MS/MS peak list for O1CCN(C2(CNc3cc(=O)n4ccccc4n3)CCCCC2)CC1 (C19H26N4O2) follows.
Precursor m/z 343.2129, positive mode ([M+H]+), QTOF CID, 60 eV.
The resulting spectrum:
# intense
78.034 95.061 95.086 145.040 162.070
# moderate
77.039 79.055 88.076 91.055 93.070 110.097 115.055 117.070 119.061 121.040 134.097 183.092 211.087 211.124
